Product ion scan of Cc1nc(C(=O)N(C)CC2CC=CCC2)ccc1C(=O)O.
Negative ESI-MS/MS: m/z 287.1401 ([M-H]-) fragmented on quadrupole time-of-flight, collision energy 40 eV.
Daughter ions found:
strong (>30%): 92.051 [C6H6N-] 149.073 [C8H9N2O-] 243.151 [C15H19N2O-]
medium (5-30%): 90.035 [C6H4N-] 148.065 [C8H8N2O-]
weak (<5%): 133.076 [C8H9N2-]
CCS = 178.7
